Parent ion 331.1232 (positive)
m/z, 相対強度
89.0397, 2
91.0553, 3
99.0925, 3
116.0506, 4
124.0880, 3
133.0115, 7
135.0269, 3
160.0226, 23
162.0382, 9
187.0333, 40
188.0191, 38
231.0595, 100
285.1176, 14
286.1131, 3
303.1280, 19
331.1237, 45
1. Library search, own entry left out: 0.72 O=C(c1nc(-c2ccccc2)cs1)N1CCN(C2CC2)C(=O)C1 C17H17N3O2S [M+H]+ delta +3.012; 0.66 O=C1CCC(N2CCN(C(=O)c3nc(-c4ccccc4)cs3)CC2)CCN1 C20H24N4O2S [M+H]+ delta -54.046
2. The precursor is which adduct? [M+H]+
3. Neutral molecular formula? C16H18N4O2S
4. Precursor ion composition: C16H19N4O2S+
5. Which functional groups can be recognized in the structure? amide, lactam, tertiary amine, benzene ring, piperazine, thiazole
6. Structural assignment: O=C1CN(CCNC(=O)c2nc(-c3ccccc3)cs2)CCN1
7. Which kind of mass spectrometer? Bruker timsTOF Pro 2
8. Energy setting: 20/40/60 eV combined
9. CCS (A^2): 186.6
